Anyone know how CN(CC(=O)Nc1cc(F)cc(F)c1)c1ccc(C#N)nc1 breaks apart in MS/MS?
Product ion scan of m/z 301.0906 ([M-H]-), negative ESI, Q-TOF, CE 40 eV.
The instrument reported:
strong (>30%): 103.0301 [C6H3N2-] 128.0316 [C6H4F2N-] 157.0279 [C8H3N3O-]
medium (5-30%): 131.0491 154.0112 [C7H2F2NO-] 132.0575 108.0251 [C6H3FN-] 88.0193 [C6H2N-]
weak (<5%): 117.0463 [C7H5N2-]
Ion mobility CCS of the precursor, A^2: 178.7
